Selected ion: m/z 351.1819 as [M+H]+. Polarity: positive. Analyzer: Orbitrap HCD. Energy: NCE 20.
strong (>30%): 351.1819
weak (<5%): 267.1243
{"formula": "C20H22N4O2", "smiles": "COc1cccc(Nc2nc(NCC3CCCO3)c3ccccc3n2)c1"}
